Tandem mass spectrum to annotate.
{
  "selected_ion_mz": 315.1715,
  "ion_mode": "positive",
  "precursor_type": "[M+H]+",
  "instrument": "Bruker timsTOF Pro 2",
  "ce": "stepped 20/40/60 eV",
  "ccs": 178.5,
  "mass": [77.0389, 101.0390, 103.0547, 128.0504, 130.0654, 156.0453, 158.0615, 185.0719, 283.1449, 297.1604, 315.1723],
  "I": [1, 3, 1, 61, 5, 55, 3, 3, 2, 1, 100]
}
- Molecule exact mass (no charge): 314.1630
- What's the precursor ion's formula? C18H23N2O3+
- Which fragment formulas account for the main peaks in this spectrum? 156.0453 C10H6NO+; 130.0654 C9H8N+; 128.0504 C9H6N+
- What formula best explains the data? C18H22N2O3
- RDBE: 9
- Molecular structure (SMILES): COCC1CN(C(=O)c2cncc3ccccc23)CC(C)(C)O1
- Identify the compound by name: 4-[6-(methoxymethyl)-2,2-dimethylmorpholine-4-carbonyl]isoquinoline
